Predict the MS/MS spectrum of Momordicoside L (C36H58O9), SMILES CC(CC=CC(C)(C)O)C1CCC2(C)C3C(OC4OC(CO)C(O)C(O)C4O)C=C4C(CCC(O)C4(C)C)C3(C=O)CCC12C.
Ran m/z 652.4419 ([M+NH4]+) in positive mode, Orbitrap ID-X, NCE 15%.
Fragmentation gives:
strong (>30%): 437.342 [C30H45O2+] 419.331 [C30H43O+] 409.347 [C29H45O+]
medium (5-30%): 391.336 [C29H43+] 455.352 [C30H47O3+] 309.258 [C23H33+] 203.179 [C15H23+] 652.443
